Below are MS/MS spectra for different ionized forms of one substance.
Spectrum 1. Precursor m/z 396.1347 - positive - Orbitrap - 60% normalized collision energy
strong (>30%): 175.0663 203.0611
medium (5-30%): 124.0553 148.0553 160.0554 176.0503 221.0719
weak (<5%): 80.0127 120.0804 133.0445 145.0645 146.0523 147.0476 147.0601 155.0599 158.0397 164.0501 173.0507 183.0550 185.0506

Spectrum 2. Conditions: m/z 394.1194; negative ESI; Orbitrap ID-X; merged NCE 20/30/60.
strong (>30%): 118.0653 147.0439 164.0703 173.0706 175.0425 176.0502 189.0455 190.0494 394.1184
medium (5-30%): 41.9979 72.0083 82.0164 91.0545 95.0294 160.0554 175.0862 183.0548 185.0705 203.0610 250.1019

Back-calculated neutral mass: 395.1274 from 396.1347 as [M+H]+; 395.1267 from 394.1194 as [M-H]-.
1. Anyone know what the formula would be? C21H18FN3O4
2. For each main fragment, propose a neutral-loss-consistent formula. from the [M-H]- precursor, 190.0494 C10H8NO3-, 173.0706 C10H9N2O-, 164.0703 C9H10NO2-, 118.0653 C8H8N-, 41.9979 CNO-
3. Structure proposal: O=C(Cn1nc(-c2ccccc2F)ccc1=O)NC(Cc1ccccc1)C(=O)O
